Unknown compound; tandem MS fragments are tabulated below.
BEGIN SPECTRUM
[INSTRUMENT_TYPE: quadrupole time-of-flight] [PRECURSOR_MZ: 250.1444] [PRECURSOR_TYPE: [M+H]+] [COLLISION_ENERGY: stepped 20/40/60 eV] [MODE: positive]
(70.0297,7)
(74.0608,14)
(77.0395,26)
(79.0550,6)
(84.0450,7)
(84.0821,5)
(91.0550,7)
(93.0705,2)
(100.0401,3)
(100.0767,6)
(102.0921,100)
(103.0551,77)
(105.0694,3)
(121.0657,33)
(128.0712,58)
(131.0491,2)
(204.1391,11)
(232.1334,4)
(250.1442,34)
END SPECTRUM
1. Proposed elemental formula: C14H19NO3
2. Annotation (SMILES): N1(C(=O)C(O)Cc2ccccc2)CCCOCC1
